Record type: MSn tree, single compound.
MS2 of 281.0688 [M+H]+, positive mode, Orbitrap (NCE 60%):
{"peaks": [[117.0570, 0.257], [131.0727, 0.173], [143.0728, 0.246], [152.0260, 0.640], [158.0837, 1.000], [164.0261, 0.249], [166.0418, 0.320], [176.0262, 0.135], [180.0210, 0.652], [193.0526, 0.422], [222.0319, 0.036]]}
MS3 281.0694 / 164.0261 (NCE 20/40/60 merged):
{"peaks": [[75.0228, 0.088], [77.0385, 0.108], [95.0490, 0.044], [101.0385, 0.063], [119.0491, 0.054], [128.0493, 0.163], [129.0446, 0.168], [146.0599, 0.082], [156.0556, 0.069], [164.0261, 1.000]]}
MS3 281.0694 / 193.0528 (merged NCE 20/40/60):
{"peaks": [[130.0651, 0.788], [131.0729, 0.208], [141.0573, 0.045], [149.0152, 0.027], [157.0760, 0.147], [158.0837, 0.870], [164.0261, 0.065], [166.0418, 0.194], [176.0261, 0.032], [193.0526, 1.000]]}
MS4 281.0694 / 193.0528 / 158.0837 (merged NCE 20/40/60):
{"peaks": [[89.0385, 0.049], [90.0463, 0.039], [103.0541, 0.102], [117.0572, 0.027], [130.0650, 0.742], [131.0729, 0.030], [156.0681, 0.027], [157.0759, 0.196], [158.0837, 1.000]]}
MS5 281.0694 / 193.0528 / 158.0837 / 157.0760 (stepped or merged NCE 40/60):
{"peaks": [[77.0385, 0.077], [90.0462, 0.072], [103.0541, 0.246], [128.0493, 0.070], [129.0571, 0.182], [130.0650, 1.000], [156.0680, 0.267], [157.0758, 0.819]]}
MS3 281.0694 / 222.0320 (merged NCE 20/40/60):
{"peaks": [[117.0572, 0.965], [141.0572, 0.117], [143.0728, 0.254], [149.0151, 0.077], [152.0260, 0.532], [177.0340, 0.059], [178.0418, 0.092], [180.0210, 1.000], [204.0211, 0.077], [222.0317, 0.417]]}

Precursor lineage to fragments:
C13H14ClN2O3+, minus C4H7NO3 gives C9H7ClN+
C13H14ClN2O3+, minus C3H4O3 gives C10H10ClN2+, minus Cl gives C10H10N2+, minus H gives C10H9N2+
C13H14ClN2O3+, minus C2H5NO gives C11H9ClNO2+
{"formula": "C13H13ClN2O3", "smiles": "CC(=O)NC(Cc1c[nH]c2c(Cl)cccc12)C(=O)O"}
